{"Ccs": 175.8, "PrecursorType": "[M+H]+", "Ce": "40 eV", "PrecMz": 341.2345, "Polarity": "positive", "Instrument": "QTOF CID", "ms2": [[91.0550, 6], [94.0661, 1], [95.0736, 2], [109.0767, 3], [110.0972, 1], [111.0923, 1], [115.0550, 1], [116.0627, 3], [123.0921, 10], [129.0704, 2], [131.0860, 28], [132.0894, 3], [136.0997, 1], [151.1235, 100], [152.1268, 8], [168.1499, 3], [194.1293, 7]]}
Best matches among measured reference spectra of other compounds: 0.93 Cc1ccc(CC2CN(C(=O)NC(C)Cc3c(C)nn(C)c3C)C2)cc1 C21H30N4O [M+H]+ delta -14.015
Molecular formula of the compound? C20H28N4O
What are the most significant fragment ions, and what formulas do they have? 194.1293 C10H16N3O+; 151.1235 C9H15N2+; 131.0860 C10H11+; 123.0921 C7H11N2+; 91.0550 C7H7+
Can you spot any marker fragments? 91.0550 = benzyl/tropylium
Which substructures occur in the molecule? urea, benzene ring, pyrazole
Which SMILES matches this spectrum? Cc1nn(C)c(C)c1CC(C)NC(=O)NCc1ccc(C2CC2)cc1
